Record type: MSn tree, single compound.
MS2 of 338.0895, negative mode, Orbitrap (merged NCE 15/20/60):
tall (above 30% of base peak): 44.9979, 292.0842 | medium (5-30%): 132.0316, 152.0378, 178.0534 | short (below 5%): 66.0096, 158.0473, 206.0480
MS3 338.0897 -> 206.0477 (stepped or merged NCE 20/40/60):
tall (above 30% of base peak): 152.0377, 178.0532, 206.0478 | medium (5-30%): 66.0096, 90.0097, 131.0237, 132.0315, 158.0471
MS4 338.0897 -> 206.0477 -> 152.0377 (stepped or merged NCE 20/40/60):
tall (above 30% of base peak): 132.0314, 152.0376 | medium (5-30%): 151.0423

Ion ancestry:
C13H13FN5O5- -(C2H9FO5)-> C11H4N5-
Question: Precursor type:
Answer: [M+HCOO]-
Question: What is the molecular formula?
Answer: C12H12FN5O3
Question: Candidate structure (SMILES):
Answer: C#CC1(CO)OC(n2cnc3c(N)nc(F)nc32)CC1O
Question: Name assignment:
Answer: Islatravir
